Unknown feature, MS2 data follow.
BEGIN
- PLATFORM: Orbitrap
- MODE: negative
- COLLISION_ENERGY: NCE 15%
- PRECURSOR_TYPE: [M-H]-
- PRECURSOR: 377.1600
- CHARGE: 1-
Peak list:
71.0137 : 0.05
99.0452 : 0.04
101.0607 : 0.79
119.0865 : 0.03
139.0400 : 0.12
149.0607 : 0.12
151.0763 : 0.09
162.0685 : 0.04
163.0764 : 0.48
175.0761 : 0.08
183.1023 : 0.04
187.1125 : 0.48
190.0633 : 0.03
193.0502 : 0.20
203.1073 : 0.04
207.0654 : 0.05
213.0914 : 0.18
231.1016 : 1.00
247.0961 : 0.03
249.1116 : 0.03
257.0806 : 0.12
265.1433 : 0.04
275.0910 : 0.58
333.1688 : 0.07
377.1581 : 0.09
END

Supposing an [M-H]- ion, M works out to 377.1600 + 1.0073 = 378.1673 Da.
Entry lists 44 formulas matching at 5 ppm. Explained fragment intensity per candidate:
C14H27N4O6P +1.2 ppm, 96%
C20H26O7 -1.5 ppm, 100%
C13H23FN6O6 +2.6 ppm, 100%
Rather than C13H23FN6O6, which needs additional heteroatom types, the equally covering C20H26O7 is selected (-1.5 ppm, RDBE 8).
Product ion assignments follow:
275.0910 C15H15O5-, loss of C5H10O2
231.1016 C14H15O3-, loss of C6H10O4
213.0914 C14H13O2-, loss of C6H12O5
193.0502 C10H9O4-, loss of C10H16O3
187.1125 C13H15O-, loss of C7H10O6
163.0764 C10H11O2-, loss of C10H14O5
101.0607 C5H9O2-, loss of C15H16O5
Natural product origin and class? Terpenoids > Sesquiterpenoids > Germacrane sesquiterpenoids
What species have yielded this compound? Ratibida columnifera
Best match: C=C1C(=O)OC2C1CC(=O)C(C)C(O)(C(=O)C=CC)C2OC(=O)C(C)CC [C20H26O7]
